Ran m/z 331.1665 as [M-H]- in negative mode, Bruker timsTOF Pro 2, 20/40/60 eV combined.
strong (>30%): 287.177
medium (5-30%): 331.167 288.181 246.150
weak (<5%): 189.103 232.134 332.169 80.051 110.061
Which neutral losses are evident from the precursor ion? CO2 (carbon dioxide) to 287.177
Formula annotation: C18H24N2O4
Structure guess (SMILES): Cn1c(C(=O)O)ccc1C(=O)N1CC2(CCOCC2)C2CCCC21
